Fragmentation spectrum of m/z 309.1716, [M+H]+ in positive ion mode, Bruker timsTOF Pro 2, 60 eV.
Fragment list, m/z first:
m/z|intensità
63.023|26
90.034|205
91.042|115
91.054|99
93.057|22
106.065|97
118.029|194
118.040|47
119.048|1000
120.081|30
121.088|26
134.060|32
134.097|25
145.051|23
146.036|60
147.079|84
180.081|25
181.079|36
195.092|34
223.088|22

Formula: C18H20N4O
Smiles: CCN(C(=O)c1ccc2c(c1)nnn2CC)c1cccc(C)c1
Name: N,1-diethyl-N-(3-methylphenyl)-1H-1,2,3-benzotriazole-5-carboxamide
